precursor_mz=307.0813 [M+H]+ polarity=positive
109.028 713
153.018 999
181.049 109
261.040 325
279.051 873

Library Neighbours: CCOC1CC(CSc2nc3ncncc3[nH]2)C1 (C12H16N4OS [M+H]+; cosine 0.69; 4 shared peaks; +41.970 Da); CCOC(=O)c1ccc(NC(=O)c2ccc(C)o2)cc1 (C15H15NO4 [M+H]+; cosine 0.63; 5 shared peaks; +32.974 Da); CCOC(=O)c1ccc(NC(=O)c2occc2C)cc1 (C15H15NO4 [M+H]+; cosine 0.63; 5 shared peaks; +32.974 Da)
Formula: C15H14O7
Precursor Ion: C15H15O7+
Smiles: CCOC(=O)c1ccc(CC(=O)c2ccc(O)c(O)c2O)o1
Instrument: Orbitrap ID-X
Collision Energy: NCE 15%
